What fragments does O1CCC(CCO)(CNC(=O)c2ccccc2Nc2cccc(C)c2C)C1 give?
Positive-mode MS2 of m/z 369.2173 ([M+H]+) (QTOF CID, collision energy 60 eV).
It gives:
209.0843: 100
224.1077: 51
208.0769: 22
180.0818: 22
222.0922: 4
223.0995: 4
194.0977: 2
179.0750: 2
